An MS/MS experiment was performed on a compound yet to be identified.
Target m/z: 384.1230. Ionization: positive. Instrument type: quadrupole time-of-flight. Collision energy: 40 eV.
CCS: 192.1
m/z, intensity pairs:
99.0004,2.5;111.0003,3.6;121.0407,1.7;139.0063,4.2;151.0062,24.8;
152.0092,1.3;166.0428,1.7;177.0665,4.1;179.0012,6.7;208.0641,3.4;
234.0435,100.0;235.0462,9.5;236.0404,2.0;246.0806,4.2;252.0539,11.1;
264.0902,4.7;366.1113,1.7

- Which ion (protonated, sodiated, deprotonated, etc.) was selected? [M+H]+
- What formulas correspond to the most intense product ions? 234.0435 C11H9ClN3O+, 177.0665 C9H9N2O2+, 111.0003 C6H4Cl+
- Fragment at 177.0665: C9H9N2O2+
- Empirical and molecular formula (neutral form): C19H18ClN5O2
- IHD? 13
- Predicted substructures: amide, benzene ring, pyridine, aryl chloride
- Enter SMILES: CCc1nc(C(=O)N2CC(C)Oc3ncccc32)nn1-c1ccccc1Cl
